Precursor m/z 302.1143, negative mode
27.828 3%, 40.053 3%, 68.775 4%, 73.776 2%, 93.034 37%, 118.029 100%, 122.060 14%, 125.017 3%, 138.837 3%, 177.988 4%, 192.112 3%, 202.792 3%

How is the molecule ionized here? [M-H]-
Q: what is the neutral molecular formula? C15H17N3O4
Does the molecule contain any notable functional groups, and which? amide, benzene ring, morpholine
Output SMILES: O=C(Cc1noc2ccccc12)N1CCOC(C)C1C(N)=O
Instrument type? Bruker timsTOF Pro 2
Which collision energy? 60 eV
CCS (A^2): 179.4
